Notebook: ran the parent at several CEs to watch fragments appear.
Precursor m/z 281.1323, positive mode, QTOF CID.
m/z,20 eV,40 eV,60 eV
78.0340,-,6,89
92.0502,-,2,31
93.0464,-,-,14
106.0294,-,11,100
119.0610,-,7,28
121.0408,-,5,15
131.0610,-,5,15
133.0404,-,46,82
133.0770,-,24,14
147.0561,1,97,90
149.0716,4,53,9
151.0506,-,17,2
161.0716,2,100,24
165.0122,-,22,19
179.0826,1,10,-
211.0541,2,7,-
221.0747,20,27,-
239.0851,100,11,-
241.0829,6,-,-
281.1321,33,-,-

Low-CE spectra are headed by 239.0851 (C11H15N2O2S+); high-CE spectra are headed by 106.0294 (C6H4NO+).
Ionization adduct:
[M+H]+
Main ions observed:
239.0851 C11H15N2O2S+; 221.0747 C11H13N2OS+; 165.0122 C7H5N2OS+; 161.0716 C9H9N2O+; 151.0506 C7H7N2O2+; 149.0716 C8H9N2O+; 147.0561 C8H7N2O+; 133.0770 C8H9N2+
MolecularFormula:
C14H20N2O2S
What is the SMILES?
CC(C)OC(=O)c1cccnc1N1CCCSCC1
